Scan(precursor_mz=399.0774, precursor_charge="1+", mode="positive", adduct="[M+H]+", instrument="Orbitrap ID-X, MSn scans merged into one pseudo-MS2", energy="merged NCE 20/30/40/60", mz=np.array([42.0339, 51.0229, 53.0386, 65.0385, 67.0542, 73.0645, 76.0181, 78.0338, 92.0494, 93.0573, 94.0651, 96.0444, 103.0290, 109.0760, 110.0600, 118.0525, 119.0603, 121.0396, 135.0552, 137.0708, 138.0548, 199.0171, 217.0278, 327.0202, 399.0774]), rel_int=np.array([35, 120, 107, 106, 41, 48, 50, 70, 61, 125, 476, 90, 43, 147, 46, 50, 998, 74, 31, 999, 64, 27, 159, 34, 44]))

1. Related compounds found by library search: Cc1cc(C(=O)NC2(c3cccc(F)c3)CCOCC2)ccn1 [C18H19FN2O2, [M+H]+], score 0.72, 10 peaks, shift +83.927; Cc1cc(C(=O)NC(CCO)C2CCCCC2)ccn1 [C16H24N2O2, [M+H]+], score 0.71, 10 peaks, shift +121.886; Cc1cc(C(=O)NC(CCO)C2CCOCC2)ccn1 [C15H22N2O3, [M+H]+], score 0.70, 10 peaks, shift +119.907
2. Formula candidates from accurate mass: C21H13F3N2OS (+0.1 ppm), C17H19ClN2O5S (-0.5 ppm), C13H17F2N2O8P (+2.7 ppm), C14H26Cl2F2O2S2 (-4.5 ppm); 118 CHNOPSFCl formulas within 5 ppm
3. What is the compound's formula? C17H19ClN2O5S
4. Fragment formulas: 137.0708 C7H9N2O+; 119.0603 C7H7N2+; 109.0760 C6H9N2+; 94.0651 C6H8N+; 93.0573 C6H7N+
5. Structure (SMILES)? COCC(C)Oc1ccc(Cl)cc1S(=O)(=O)NC(=O)c1ccnc(C)c1
